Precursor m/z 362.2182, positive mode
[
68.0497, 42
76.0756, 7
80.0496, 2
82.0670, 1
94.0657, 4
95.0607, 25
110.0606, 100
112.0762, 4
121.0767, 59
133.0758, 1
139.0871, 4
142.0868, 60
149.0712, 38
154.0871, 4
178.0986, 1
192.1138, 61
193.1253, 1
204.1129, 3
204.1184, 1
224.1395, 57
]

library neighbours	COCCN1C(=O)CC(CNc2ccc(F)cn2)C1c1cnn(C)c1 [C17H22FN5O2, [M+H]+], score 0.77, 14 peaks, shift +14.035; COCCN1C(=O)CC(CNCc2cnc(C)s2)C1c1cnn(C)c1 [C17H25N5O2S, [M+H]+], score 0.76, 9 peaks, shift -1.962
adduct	[M+H]+
formula	C18H27N5O3
fragments	224.1395 C11H18N3O2+, 192.1138 C10H14N3O+, 142.0868 C7H12NO2+, 121.0767 C7H9N2+, 110.0606 C6H8NO+
smiles	N1(CCOC)C(=O)CC(CNCc2c(C)noc2C)C1c1cnn(C)c1
instrument	Bruker timsTOF Pro 2
collision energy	40 eV
ccs	187.4
